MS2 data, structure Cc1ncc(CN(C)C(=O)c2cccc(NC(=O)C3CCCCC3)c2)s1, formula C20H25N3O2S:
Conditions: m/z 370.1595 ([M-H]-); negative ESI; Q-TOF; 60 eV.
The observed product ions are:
Abundant [> 30 %]: 92.051 [C6H6N-] 126.092 [C7H12NO-] 149.072 [C8H9N2O-] 201.115 [C13H15NO-] 202.123 [C13H16NO-]
Less abundant [5–30 %]: 90.034 [C6H4N-] 118.029 [C7H4NO-] 259.146 [C15H19N2O2-]
Low abundance [≤ 5 %]: 175.052 [C9H7N2O2-] 257.130 [C15H17N2O2-]
Collision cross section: 209.2
